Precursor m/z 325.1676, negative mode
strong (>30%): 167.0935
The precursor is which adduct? [M-H]-. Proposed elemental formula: C18H22N4O2. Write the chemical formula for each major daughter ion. 167.0935 C7H11N4O-. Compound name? 5-{1-[2-(3-cyclopropylphenyl)acetyl]piperidin-3-yl}-2,3-dihydro-1H-1,2,4-triazol-3-one. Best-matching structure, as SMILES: O=C(Cc1cccc(C2CC2)c1)N1CCCC(c2nc(=O)[nH][nH]2)C1. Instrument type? Bruker timsTOF Pro 2. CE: 40 eV. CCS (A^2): 180.4.
